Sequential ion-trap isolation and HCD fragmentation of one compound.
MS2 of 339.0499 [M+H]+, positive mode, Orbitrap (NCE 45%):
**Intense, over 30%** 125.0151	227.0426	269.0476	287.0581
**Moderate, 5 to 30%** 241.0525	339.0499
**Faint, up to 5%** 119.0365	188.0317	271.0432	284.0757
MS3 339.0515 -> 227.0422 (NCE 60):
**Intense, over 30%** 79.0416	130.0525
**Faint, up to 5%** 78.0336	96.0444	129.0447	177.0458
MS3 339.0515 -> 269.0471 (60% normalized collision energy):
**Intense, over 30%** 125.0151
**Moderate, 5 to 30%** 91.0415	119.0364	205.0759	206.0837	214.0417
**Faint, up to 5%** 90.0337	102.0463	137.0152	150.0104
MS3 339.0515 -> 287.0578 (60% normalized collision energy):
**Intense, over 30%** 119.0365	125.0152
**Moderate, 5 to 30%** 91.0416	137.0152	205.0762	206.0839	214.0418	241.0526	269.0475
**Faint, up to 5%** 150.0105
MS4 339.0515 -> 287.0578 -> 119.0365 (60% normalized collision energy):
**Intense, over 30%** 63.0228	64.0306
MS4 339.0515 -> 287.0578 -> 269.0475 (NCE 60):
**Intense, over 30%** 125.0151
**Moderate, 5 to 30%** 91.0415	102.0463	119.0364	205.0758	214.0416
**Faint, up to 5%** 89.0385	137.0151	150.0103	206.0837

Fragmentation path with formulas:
C16H11ClF3N2O+ -(C6H5Cl)-> C10H6F3N2O+
C16H11ClF3N2O+ -(CHF3)-> C15H10ClN2O+
C16H11ClF3N2O+ -(C3O)-> C13H11ClF3N2+
formula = C16H10ClF3N2O
smiles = c12ccccn1c(Cc1ccc(Cl)cc1)nc2C(=O)C(F)(F)F
name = 1-[3-(4-chlorobenzyl)imidazo[1,5-a]pyridin-1-yl]-2,2,2-trifluoroethanone
